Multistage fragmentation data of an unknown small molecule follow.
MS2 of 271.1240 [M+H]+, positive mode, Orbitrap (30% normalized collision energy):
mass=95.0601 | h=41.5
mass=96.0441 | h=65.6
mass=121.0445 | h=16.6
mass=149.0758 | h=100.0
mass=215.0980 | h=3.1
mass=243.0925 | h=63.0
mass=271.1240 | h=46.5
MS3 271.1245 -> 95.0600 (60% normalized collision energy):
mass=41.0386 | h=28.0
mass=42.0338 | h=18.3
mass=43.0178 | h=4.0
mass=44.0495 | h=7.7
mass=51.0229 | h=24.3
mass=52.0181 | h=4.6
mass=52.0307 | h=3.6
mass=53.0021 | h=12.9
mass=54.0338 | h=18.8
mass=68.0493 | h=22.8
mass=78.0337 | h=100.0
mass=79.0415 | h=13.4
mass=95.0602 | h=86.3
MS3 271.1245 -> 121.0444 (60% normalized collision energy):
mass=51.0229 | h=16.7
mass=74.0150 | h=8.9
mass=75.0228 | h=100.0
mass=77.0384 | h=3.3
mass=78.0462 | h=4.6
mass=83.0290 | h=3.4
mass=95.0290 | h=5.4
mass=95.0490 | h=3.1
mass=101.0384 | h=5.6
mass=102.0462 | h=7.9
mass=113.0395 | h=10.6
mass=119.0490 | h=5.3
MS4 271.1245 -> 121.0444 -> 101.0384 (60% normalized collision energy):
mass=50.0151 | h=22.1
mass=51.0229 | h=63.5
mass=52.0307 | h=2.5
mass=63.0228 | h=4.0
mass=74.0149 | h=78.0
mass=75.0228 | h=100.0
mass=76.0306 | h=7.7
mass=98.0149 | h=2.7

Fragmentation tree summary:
C16H16FN2O+ -(C11H9FO)-> C5H7N2+
C16H16FN2O+ -(C8H10N2O)-> C8H6F+ -(FH)-> C8H5+
Formula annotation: C16H15FN2O
Which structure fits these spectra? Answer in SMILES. c1cc(C2(C(=O)Nc3ccncc3)CCC2)ccc1F
Which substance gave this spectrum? 1-(4-fluorophenyl)-N-(pyridin-4-yl)cyclobutane-1-carboxamide
